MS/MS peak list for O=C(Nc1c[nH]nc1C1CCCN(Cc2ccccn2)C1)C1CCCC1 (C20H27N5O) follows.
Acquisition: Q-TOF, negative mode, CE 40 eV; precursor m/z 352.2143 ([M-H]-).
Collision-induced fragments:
{352.215, 999}(C20H26N5O-) {232.145, 423}(C13H18N3O-) {244.146, 387}(C14H18N3O-) {204.116, 122} {256.157, 118}(C14H18N5-) {108.020, 72}(C4H2N3O-) {191.093, 68}(C9H11N4O-) {246.160, 45}(C14H20N3O-) {112.076, 23}(C6H10NO-) {259.156, 23}(C14H19N4O-) {162.065, 20}(C8H8N3O-)
CCS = 191.1
